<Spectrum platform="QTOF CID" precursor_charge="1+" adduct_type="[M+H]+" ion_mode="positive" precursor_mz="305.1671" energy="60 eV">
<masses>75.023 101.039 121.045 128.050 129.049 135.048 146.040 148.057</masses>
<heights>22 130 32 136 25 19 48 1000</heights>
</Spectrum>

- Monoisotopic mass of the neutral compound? 304.1587
- Anyone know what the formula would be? C17H21FN2O2
- Inferred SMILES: c1c(F)ccc2c(CC(=O)NC3CC(OC(C)C)C3)c[nH]c12
